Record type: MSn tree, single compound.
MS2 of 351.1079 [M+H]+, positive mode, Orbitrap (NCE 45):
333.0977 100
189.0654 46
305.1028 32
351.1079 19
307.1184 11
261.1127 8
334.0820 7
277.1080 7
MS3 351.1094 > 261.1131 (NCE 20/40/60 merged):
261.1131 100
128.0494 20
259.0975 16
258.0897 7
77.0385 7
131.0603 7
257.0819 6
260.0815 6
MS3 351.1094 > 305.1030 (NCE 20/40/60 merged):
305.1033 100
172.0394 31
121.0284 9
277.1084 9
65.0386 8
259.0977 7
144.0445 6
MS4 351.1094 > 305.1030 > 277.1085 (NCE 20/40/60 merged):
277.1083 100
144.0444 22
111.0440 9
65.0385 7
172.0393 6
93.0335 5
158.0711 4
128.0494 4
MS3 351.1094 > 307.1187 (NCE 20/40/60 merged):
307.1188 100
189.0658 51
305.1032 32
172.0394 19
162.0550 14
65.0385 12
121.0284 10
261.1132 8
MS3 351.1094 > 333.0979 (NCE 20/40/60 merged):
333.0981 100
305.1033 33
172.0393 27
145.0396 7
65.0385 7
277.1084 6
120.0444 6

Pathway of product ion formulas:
C18H15N4O4+ -(C2H2O4)-> C16H13N4+
C18H15N4O4+ -(CH2O2)-> C17H13N4O2+ -(CO)-> C16H13N4O+
C18H15N4O4+ -(CO2)-> C17H15N4O2+
C18H15N4O4+ -(H2O)-> C18H13N4O3+
Question: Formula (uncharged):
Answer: C18H14N4O4
Question: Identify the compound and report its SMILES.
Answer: O=C(O)c1ccc(Nc2nccc(Nc3cccc(C(=O)O)c3)n2)cc1
